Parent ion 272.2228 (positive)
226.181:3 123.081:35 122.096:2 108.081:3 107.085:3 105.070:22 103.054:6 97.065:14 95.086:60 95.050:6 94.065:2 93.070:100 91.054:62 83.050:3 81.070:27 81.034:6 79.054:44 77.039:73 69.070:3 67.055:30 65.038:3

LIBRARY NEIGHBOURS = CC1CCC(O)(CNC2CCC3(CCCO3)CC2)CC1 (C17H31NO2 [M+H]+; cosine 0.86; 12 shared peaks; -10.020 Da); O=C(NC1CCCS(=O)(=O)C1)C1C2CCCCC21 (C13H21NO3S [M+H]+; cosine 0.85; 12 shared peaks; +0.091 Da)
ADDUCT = [M+H]+
CANDIDATE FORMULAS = C15H29NO3 (+2.9 ppm), C13H26FN5 (-6.3 ppm)
FORMULA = C15H29NO3
PRECURSOR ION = C15H30NO3+
FRAGMENTS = 93.070 C7H9+; 91.054 C7H7+; 77.039 C6H5+
SMILES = CCOC1CC(NCC(O)C(C)C)C12CCOCC2
INSTRUMENT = Bruker timsTOF Pro 2
COLLISION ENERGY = 40 eV
CCS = 166.6
